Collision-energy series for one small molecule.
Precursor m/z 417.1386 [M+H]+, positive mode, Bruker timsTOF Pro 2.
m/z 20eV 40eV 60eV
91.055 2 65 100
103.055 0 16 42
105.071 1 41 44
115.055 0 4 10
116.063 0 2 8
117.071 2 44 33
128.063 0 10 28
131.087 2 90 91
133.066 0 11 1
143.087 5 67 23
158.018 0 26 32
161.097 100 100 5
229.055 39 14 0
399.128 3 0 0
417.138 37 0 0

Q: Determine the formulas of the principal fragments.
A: 229.055 C10H11ClFN2O+, 158.018 C7H6ClFN+
Q: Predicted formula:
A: C22H22ClFN2O3
Q: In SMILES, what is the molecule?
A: O=C1C(NC(=O)C2(c3ccccc3)CCOCC2)CCN1c1ccc(F)c(Cl)c1
